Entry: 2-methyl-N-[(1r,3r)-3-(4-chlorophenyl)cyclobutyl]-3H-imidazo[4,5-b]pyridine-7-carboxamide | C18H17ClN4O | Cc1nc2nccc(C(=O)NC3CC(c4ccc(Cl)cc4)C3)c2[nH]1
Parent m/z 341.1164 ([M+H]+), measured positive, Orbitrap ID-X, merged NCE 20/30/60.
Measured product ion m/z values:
{"peak_list": [[125.015,0.210],[129.070,0.318],[130.078,0.564],[150.066,0.477],[165.047,1.000],[177.077,0.176],[178.061,0.502],[341.117,0.504]]}
